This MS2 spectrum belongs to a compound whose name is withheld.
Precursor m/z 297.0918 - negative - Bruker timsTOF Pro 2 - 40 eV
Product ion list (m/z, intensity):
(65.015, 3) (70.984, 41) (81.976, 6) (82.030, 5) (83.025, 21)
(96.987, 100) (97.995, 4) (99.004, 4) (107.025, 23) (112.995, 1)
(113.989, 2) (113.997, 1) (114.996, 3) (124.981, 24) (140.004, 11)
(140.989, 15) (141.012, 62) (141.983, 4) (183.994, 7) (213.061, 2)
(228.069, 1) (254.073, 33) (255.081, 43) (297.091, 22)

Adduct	[M-H]-
Fragments	255.081 C11H15N2O3S-; 141.012 C5H5N2OS-; 96.987 C3HN2S-
Formula	C13H18N2O4S
Smiles	COC1CCCCC1OC(=O)c1csc(NC(C)=O)n1
Name	2-methoxycyclohexyl 2-acetamido-1,3-thiazole-4-carboxylate
